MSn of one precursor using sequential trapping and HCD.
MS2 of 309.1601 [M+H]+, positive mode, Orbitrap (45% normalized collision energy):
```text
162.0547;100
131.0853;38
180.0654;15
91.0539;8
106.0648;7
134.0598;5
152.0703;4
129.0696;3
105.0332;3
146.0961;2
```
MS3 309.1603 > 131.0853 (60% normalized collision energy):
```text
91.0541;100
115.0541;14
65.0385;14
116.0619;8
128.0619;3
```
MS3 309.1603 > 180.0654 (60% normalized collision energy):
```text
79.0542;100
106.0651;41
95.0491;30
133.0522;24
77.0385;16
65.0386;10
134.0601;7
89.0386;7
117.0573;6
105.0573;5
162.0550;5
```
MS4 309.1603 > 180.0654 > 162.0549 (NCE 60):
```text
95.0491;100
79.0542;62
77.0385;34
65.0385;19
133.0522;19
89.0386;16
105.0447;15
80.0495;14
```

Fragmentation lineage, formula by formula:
C19H21N2O2+ -(C9H10N2O2)-> C10H11+
Which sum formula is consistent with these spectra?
C19H20N2O2
SMILES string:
O=C(c1cccc2c1OCCN2)N1CCC(c2ccccc2)C1
